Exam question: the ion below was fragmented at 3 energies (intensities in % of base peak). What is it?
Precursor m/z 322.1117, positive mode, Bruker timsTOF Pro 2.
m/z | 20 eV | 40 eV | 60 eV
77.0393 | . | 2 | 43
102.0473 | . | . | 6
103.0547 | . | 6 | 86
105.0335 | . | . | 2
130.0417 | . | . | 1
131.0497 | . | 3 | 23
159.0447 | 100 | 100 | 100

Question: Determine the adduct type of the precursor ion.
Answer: [M+H]+
Question: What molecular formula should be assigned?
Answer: C16H19NO4S
Question: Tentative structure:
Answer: Cc1oc2ccccc2c1C(=O)N(CCS(C)(=O)=O)C1CC1
